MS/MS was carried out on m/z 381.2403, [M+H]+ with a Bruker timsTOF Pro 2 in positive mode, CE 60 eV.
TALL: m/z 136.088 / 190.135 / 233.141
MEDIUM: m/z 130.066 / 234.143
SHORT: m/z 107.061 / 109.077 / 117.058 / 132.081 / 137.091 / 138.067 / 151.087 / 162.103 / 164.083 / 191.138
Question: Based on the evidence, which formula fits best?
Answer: C21H28N6O
Question: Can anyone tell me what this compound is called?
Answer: N-[1-(2,6-dimethylpyrimidin-4-yl)piperidin-4-yl]-2-(pyridin-4-yl)pyrrolidine-1-carboxamide
Question: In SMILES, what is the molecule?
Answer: Cc1cc(N2CCC(NC(=O)N3CCCC3c3ccncc3)CC2)nc(C)n1
